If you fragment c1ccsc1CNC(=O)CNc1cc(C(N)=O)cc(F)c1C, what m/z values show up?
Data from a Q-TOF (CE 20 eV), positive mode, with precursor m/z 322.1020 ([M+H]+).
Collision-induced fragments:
mz,intensity,formula
97.011,999,C5H5S+
99.007,61,
128.107,57,
181.078,33,C9H10FN2O+
Ion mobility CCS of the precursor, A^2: 174.9
